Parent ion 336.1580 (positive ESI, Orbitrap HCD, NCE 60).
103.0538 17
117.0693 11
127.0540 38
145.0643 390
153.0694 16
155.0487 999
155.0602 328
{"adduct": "[M+H]+", "formula": "C21H21NO3", "groups": "amide; methoxy; benzene ring", "smiles": "COc1cccc(C(CNC(=O)c2cccc3ccccc23)OC)c1"}
